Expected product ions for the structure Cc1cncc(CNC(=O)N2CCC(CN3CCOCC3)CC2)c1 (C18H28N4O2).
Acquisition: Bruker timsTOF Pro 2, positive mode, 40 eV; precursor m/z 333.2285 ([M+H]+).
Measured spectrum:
**above 30% of base peak** 98.0971 [C6H12N+]	149.0716 [C8H9N2O+]	100.0768 [C5H10NO+]
**5-30%** 211.1444 [C11H19N2O2+]	107.0724 [C7H9N+]
**below 5%** 106.0662 [C7H8N+]	126.0915 [C7H12NO+]	124.0765 [C7H10NO+]
Ion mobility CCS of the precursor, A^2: 176.3
